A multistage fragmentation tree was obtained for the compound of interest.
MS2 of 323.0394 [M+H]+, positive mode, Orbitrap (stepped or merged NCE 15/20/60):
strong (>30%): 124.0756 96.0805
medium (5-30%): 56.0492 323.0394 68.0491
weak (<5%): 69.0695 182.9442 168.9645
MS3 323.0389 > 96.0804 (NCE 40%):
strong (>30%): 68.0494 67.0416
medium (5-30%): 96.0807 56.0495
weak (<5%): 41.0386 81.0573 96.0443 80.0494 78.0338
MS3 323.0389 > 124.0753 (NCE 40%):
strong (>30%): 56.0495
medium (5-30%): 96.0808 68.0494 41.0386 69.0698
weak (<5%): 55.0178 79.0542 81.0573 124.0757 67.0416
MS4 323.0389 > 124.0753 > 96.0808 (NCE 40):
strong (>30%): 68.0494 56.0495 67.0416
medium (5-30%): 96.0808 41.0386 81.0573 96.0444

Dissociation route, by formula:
C14H16BrN2O2+ -(C8H6BrNO2)-> C6H10N+
C14H16BrN2O2+ -(C7H6BrNO)-> C7H10NO+ -(CO)-> C6H10N+
1. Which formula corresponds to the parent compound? C14H15BrN2O2
2. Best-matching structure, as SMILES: O=C(NC1CC(=O)N(C2CC2)C1)c1ccc(Br)cc1
